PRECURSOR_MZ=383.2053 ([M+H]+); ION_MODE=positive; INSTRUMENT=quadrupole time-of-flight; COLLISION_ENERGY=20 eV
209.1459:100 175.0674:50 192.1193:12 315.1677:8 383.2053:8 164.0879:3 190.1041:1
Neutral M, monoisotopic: 382.1969. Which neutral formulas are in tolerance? C14H31FN6OS2 (-1.2 ppm), C22H24F2N4 (+2.9 ppm), C16H35ClN4S2 (-3.0 ppm), C16H26N6O5 (+4.1 ppm), C21H26N4O3 (-6.5 ppm); 65 CHNOPSFCl formulas within 10 ppm. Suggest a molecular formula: C22H24F2N4. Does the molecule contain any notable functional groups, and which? secondary amine; tertiary amine; benzene ring; piperidine; imidazole; aryl fluoride. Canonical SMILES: Fc1ccc(CN2CCC(NC(c3ccc(F)cc3)c3ncc[nH]3)CC2)cc1.
